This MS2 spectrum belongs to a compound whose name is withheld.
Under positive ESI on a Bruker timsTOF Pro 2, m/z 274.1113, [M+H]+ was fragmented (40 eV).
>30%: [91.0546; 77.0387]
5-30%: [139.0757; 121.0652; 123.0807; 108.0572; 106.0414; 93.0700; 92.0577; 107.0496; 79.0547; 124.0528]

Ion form [M+H]+; neutral M computed as 274.1113 - 1.0073 = 273.1040.
Formula: C12H19NO4S, +2.0 ppm, RDBE 4 (one of 22 candidates at 10 ppm).
How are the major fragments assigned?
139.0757 C8H11O2+, loss of C4H9NO2S
123.0807 C8H11O+, loss of C4H9NO3S
121.0652 C8H9O+, loss of C4H11NO3S
108.0572 C7H8O+, loss of C5H12NO3S
107.0496 C7H7O+, loss of C5H13NO3S
106.0414 C7H6O+, loss of C5H14NO3S
93.0700 C7H9+, loss of C5H11NO4S
91.0546 C7H7+, loss of C5H13NO4S
77.0387 C6H5+, loss of C6H15NO4S; phenyl
Taken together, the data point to 2,5-dimethoxy-4-methyl-N-(propan-2-yl)benzene-1-sulfonamide (C12H19NO4S; COc1cc(S(=O)(=O)NC(C)C)c(OC)cc1C).
